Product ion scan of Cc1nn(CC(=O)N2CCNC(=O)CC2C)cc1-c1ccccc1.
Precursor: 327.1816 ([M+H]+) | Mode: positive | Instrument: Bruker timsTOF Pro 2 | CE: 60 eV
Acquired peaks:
<pre>
77.040 15 <C6H5+>
103.055 71
115.055 15
117.070 13
128.062 37
130.066 33
144.081 20
171.092 100 <C11H11N2+>
</pre>
CCS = 178.7
